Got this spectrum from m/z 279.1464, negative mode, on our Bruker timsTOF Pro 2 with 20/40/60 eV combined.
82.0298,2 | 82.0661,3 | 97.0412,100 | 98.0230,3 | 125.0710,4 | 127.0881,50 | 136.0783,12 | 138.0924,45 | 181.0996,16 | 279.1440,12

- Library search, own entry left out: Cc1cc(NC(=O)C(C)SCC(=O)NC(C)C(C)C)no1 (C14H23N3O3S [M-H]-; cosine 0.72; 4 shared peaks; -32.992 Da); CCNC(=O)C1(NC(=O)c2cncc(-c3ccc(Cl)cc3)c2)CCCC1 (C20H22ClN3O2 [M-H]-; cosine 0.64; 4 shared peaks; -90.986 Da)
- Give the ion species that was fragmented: [M-H]-
- Formula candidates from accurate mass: C13H20N4O3 (+0.5 ppm), C13H28O2S2 (+2.2 ppm), C12H25ClN2O3 (-6.0 ppm), C11H19F3N4O (+9.2 ppm); 12 CHNOPSFCl formulas within 10 ppm
- MolecularFormula: C13H20N4O3
- Precursor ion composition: C13H19N4O3-
- Degrees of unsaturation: 6
- Title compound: 1-{2-[(5-methyl-1,2-oxazol-3-yl)carbamoyl]ethyl}piperidine-2-carboxamide
- Structure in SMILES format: Cc1cc(NC(=O)CCN2CCCCC2C(N)=O)no1
